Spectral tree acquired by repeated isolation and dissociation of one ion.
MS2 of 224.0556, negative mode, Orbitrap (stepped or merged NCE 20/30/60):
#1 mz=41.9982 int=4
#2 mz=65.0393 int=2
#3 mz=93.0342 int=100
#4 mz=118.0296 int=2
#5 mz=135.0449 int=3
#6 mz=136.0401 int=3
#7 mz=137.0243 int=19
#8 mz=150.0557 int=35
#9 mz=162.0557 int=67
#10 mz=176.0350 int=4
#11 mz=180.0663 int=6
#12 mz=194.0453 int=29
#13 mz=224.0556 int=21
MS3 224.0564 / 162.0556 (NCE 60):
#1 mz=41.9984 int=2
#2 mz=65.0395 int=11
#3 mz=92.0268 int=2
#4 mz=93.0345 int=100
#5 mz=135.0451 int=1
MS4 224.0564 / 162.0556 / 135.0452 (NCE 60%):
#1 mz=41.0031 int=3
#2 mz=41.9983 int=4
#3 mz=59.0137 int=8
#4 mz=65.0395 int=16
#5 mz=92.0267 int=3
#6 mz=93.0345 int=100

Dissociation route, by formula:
C10H10NO5-, minus CH2O3 gives C9H8NO2-, minus CHN gives C8H7O2-
Adduct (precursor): [M-H]-
Formula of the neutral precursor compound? C10H11NO5
What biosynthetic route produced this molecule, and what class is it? Amino acids and Peptides / Small peptides
Record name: Madurastatin B2
Structure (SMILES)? O=C(NC(CO)C(=O)O)c1ccccc1O
